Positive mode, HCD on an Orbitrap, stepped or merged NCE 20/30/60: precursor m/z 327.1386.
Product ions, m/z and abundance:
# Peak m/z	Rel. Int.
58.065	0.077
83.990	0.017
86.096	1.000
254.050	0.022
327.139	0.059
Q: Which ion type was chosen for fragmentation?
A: [M+H]+
Q: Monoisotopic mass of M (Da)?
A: 326.1314
Q: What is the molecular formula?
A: C16H18N6S
